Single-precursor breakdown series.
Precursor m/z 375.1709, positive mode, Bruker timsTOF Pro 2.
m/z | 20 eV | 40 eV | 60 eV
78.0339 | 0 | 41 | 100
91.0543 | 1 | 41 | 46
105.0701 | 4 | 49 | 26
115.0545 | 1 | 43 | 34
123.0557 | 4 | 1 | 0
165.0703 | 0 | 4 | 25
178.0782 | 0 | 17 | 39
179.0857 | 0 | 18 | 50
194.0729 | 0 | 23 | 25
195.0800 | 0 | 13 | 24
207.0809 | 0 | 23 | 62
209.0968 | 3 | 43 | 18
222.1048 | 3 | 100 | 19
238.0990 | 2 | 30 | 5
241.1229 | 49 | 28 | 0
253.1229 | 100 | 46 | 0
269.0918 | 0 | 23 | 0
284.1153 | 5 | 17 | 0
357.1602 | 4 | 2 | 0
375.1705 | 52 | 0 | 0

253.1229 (C17H17O2+) rules the low-energy spectrum, and 78.0339 (C5H4N+) rules the high-energy one.
{"adduct": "[M+H]+", "fragments": "284.1153 C16H16N2O3+, 269.0918 C15H13N2O3+, 253.1229 C17H17O2+, 241.1229 C16H17O2+, 238.0990 C16H14O2+, 222.1048 C16H14O+, 209.0968 C15H13O+, 207.0809 C15H11O+", "formula": "C23H22N2O3", "smiles": "COc1cc2c(cc1OC)C(c1ccccc1)N(C(=O)c1ccccn1)CC2"}
